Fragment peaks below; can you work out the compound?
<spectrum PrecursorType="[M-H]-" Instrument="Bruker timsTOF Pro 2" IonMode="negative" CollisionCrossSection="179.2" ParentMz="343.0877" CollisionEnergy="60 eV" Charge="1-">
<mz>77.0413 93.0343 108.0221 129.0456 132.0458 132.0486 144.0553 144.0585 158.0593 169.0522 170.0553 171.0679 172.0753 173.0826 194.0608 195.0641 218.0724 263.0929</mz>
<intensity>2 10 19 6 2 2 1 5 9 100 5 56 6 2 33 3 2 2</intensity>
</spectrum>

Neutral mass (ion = [M-H]-): 343.0877 + 1.0073 = 344.0950 Da.
Candidate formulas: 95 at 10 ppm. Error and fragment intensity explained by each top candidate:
C14H10F2N8O +1.2 ppm, 100%
C16H16N4O3S +1.9 ppm, 100%
C11H11F3N8O2 -2.1 ppm, 100%
The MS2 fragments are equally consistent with C16H16N4O3S and with C14H10F2N8O; C16H16N4O3S is the formula (+1.9 ppm, RDBE 11).
Annotated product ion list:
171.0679 C9H7N4-, loss of C7H8O3S
129.0456 C8H5N2-, loss of C8H10N2O3S
93.0343 C6H5O-, loss of C10H10N4O2S
Proposed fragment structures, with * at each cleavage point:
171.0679 *Nc1cc(-c2ccncc2)nn1C
93.0343 *Oc1ccccc1*
Confirmed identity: 2-methoxy-N-[1-methyl-3-(pyridin-4-yl)-1H-pyrazol-5-yl]benzene-1-sulfonamide, C16H16N4O3S, COc1ccccc1S(=O)(=O)Nc1cc(-c2ccncc2)nn1C
